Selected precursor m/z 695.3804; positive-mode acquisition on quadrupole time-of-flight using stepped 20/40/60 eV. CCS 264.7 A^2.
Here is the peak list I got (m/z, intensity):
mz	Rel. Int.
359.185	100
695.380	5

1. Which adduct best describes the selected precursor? [2M+Na]+
2. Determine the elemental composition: C20H24N4O
3. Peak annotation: 359.185 C20H24N4NaO+
